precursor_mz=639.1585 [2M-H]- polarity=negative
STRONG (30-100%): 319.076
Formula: C15H16N2O4S
Precursor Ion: C30H31N4O8S2-
Instrument: Bruker timsTOF Pro 2
Collision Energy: 20 eV
Ccs: 239.8
